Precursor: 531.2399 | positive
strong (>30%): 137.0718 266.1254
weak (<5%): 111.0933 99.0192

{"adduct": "[2M+H]+", "formula": "C11H15N5O3", "fragments": "266.1254 C11H16N5O3+; 137.0718 C7H9N2O+", "smiles": "Oc1nc(CN(C)C(=O)c2cnn(C)c2CC)no1", "instrument": "Bruker timsTOF Pro 2", "collision_energy": "stepped 20/40/60 eV", "ccs": "207.4"}
